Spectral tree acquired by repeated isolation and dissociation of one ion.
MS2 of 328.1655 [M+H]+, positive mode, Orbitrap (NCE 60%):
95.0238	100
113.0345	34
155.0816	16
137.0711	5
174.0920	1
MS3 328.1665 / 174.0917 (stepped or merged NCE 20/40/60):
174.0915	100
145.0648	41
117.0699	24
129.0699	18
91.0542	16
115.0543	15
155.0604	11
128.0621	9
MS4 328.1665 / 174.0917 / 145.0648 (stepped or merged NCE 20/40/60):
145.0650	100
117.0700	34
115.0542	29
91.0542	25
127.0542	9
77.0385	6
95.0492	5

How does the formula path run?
C18H22N3O3+, minus C7H10N2O2 gives C11H12NO+, minus CH3N gives C10H9O+
FORMULA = C18H21N3O3
SMILES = CC(C)n1ccc(C(=O)N2CC(C(=O)O)C(c3ccccc3)C2)n1
